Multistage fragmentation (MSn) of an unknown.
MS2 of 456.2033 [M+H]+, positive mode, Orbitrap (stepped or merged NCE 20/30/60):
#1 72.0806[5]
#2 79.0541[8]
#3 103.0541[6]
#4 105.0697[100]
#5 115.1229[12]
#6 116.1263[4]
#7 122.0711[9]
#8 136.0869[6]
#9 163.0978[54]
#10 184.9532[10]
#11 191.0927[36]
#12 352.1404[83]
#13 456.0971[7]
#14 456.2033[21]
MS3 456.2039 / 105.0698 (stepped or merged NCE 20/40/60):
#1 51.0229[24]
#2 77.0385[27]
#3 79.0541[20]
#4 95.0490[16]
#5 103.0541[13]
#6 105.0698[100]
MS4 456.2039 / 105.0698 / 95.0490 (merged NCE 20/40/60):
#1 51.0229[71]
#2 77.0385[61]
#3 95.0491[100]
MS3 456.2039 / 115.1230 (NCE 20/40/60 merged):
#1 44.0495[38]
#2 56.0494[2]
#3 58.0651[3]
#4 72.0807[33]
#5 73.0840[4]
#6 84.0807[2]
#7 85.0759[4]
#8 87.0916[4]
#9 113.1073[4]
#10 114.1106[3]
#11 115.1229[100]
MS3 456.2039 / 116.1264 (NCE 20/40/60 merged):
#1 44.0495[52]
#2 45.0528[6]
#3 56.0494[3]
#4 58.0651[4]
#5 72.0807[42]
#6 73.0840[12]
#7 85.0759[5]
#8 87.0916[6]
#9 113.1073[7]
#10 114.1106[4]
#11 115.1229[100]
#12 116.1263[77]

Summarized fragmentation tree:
C26H26N5O3+, minus C18H17N5O3 gives C8H9+
Question: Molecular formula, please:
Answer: C26H25N5O3
Question: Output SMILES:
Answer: Cc1c(C)n2c3c(=O)n(CC(=O)c4ccccc4)c(=O)n(C)c3nc2n1C(C)c1ccccc1
